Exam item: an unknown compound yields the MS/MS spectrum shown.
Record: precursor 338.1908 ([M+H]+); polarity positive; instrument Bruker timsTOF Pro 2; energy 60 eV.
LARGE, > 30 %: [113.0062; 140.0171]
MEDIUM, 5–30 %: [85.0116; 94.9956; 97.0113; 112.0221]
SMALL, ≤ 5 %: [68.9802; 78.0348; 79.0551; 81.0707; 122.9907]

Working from [M+H]+: M = 338.1908 - 1.0073 = 337.1835 Da.
Accurate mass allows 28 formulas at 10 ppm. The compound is C17H27N3O2S (+3.3 ppm, 6 rings plus double bonds).
Explained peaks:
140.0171 C6H6NOS+, loss of C11H22N2O
113.0062 C5H5OS+, loss of C12H23N3O
112.0221 C5H6NS+, loss of C12H22N2O2
97.0113 C5H5S+, loss of C12H23N3O2
85.0116 C4H5S+, loss of C13H23N3O2
In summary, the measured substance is CN(C)CC1COC2(CCCC2)CN1Cc1cc(C(N)=O)cs1, of composition C17H27N3O2S.
